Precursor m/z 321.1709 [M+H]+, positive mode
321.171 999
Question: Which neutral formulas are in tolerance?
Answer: C19H20N4O (-0.3 ppm), C15H25FO6 (+0.3 ppm), C14H20F4N4 (+3.8 ppm), C18H24O5 (+3.9 ppm), C12H17FN10 (+4.5 ppm); 15 CHNOPSFCl formulas within 5 ppm
Question: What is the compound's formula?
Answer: C19H20N4O
Question: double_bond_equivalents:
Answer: 12
Question: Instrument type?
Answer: Orbitrap ID-X
Question: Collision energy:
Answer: NCE 20
